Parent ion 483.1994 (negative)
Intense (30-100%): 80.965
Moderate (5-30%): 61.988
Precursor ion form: [M+Cl]-. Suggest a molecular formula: C21H36O10. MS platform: Orbitrap ID-X. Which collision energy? 30% (normalized).
